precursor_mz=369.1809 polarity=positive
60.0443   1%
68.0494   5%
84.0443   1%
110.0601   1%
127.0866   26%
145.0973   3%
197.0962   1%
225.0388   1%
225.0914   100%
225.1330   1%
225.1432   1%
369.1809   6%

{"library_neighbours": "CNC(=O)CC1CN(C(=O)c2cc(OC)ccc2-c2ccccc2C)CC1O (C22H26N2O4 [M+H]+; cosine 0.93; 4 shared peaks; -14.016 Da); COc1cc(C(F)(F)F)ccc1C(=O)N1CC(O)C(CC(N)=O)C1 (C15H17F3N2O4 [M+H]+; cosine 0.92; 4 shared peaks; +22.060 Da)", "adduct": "[M+H]+", "candidate_formulas": "C21H24N2O4 (0.0 ppm), C14H30ClN4O3P (-2.1 ppm), C18H25FN2O5 (-3.1 ppm); 35 CHNOPSFCl formulas within 5 ppm", "formula": "C21H24N2O4", "fragments": "225.0914 C15H13O2+, 127.0866 C6H11N2O+, 68.0494 C4H6N+", "smiles": "C(N)(=O)CC1CN(C(=O)c2cc(OC)ccc2-c2ccccc2C)CC1O", "instrument": "Orbitrap ID-X", "collision_energy": "20% (normalized)"}
